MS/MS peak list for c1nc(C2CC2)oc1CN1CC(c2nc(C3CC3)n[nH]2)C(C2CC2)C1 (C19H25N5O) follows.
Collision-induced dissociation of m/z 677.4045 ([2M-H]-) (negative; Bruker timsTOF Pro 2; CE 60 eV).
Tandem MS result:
Product m/z = 174.1042; 188.1194; 215.1302; 217.1454; 338.1983
Intensity = 5; 5; 23; 3; 100
ann = C10H12N3-; C11H14N3-; C12H15N4-; C12H17N4-; C19H24N5O-
